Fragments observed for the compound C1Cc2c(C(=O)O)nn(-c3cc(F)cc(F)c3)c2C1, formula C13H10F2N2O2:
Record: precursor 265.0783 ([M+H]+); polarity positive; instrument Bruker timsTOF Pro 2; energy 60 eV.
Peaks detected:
113.0204; 1.00
126.0287; 0.11
131.0306; 0.05
141.0269; 0.09
152.0313; 0.09
153.0398; 0.55
164.0315; 0.06
203.0552; 0.06
Collision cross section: 156.7
